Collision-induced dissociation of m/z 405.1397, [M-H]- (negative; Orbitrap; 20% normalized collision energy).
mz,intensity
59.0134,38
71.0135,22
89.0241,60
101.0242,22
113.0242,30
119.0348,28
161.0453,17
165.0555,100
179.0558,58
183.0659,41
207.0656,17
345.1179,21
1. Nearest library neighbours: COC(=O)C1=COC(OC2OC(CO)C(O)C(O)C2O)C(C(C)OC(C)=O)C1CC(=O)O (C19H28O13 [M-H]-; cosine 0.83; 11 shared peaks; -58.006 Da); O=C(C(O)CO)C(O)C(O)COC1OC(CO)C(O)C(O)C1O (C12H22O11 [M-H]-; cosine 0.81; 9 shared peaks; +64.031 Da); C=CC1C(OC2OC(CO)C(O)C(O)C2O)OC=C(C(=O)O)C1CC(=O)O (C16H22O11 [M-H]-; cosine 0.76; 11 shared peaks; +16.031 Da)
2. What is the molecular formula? C17H26O11
3. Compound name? 8-O-Acetylharpagide
4. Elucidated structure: CC(=O)OC1(C)CC(O)C2(O)C=COC(OC3OC(CO)C(O)C(O)C3O)C12
